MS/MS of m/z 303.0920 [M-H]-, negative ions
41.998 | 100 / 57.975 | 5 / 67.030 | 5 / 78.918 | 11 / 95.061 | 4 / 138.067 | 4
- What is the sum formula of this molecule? C14H16N4O2S
- What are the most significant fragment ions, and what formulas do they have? 138.067 C6H8N3O-, 95.061 C5H7N2-, 67.030 C3H3N2-, 57.975 CNS-, 41.998 CNO-
- Are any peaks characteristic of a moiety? 41.998 = cyanate
- SMILES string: c1c(C(=O)NC(=S)Nc2cccc(OC)c2)cnn1CC
- Which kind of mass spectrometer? Orbitrap ID-X
- CE: NCE 60
